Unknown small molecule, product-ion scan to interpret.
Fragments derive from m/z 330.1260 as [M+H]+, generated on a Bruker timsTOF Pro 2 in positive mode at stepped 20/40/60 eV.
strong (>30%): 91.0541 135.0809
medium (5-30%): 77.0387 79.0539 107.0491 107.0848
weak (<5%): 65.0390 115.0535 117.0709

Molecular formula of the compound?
C17H19N3O2S
What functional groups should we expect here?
thioether, benzene ring, pyridine
What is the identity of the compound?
2-(2-{[(2-ethoxyphenyl)methyl]sulfanyl}ethyl)-2H,3H-[1,2,4]triazolo[4,3-a]pyridin-3-one
Top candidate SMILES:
CCOc1ccccc1CSCCn1nc2ccccn2c1=O
